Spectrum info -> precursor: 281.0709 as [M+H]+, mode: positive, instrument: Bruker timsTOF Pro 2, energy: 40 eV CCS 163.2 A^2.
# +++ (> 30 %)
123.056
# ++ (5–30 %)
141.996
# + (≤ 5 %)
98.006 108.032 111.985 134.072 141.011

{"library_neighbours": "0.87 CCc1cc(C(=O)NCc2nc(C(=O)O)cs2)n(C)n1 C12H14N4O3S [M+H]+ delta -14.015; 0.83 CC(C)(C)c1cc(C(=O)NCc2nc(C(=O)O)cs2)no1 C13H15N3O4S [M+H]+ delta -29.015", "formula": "C11H12N4O3S", "fragments": "141.996 C5H4NO2S+; 123.056 C6H7N2O+", "groups": "carboxylic acid, amide, pyrazole, thiazole", "smiles": "CCc1cc(C(=O)NCc2nc(C(=O)O)cs2)n[nH]1"}
